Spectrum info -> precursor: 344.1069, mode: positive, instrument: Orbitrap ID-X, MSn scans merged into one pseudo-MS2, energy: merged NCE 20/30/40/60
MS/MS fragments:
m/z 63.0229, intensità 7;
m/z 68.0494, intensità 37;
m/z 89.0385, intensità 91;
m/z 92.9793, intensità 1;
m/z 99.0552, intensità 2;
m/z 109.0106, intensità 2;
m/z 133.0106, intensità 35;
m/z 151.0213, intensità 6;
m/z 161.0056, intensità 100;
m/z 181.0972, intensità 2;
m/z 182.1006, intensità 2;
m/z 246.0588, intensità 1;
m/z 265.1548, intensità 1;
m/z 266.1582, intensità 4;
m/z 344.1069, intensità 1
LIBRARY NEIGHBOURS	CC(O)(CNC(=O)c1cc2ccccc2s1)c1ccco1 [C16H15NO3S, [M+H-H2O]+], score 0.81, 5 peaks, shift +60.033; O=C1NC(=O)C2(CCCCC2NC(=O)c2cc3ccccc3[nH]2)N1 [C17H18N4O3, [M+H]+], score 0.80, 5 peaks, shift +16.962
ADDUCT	[M+H]+
FORMULA	C17H17N3O3S
PRECURSOR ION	C17H18N3O3S+
FRAGMENTS	161.0056 C9H5OS+; 133.0106 C8H5S+; 68.0494 C4H6N+
SMILES	CCc1nnc(C2CC(O)CN2C(=O)c2csc3ccccc23)o1
